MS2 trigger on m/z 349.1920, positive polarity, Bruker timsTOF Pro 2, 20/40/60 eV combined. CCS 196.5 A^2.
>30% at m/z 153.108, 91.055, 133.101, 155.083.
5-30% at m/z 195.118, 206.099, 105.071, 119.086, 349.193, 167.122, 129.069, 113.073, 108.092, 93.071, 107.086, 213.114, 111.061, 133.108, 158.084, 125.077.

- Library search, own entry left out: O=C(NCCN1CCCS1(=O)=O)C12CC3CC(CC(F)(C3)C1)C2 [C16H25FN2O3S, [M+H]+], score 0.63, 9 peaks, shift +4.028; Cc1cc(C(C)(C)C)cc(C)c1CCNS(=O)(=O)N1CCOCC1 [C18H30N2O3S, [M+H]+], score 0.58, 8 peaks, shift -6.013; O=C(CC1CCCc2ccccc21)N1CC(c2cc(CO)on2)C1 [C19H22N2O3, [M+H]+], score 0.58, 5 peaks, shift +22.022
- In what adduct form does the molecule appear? [M+H]+
- Formula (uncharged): C19H25FN2O3
- Annotate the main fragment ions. 206.099 C12H13FNO+, 195.118 C12H16FO+, 153.108 C10H14F+, 133.101 C10H13+, 91.055 C7H7+
- What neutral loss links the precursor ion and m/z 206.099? C7H13NO2
- Which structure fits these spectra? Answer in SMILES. O=C1CC(N(C(=O)CC23CC4CC(CC(F)(C4)C2)C3)C2CC2)C(=O)N1
- Library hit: N-cyclopropyl-N-(2,5-dioxopyrrolidin-3-yl)-2-(3-fluoroadamantan-1-yl)acetamide
